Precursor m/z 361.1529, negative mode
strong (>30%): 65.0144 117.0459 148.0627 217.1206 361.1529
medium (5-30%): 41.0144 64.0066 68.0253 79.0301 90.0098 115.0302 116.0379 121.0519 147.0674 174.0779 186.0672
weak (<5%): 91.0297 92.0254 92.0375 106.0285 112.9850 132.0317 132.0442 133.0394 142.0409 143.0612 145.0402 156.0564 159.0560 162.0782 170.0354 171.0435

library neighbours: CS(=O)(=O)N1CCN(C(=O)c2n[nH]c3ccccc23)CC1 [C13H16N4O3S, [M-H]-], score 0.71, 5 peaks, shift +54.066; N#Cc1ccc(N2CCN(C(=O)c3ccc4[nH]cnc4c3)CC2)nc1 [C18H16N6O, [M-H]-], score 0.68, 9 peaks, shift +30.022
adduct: [M-H]-
formula: C18H18N8O
fragments: 217.1206 C10H13N6-; 186.0672 C10H8N3O-; 148.0627 C6H6N5-; 121.0519 C5H5N4-; 117.0459 C7H5N2-
groups: amide; benzene ring; piperazine; imidazole; pyrazole; pyrimidine
smiles: Cn1ncc2c(N3CCN(C(=O)c4ccc5nc[nH]c5c4)CC3)ncnc21
instrument: Orbitrap ID-X, MSn scans merged into one pseudo-MS2
collision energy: NCE 20/40/60 merged
